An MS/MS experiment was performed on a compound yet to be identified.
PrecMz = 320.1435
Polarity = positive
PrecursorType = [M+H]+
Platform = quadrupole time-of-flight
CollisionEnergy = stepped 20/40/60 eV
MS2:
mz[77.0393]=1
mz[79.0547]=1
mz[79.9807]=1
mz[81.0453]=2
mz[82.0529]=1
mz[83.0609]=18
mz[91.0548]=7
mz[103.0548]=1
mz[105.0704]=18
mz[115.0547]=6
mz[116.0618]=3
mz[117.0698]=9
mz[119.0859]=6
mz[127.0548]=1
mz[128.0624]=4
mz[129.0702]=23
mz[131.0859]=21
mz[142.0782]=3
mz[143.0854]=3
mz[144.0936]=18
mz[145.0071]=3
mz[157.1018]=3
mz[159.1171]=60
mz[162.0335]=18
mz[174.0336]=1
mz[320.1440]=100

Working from [M+H]+: M = 320.1435 - 1.0073 = 319.1362 Da.
Of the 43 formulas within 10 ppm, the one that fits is C16H21N3O2S (+2.4 ppm, RDBE 8).
Fragment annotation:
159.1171 C12H15+, loss of C4H7N3O2S
144.0936 C11H12+, loss of C5H10N3O2S
131.0859 C10H11+, loss of C6H11N3O2S
129.0702 C10H9+, loss of C6H13N3O2S
119.0859 C9H11+, loss of C7H11N3O2S
117.0698 C9H9+, loss of C7H13N3O2S
105.0704 C8H9+, loss of C8H13N3O2S
91.0548 C7H7+, loss of C9H15N3O2S; benzyl/tropylium
83.0609 C4H7N2+, loss of C12H15NO2S
Structure: Cc1cccc2c1CC(C)(C)N(S(=O)(=O)c1ccnn1C)C2 (C16H21N3O2S).
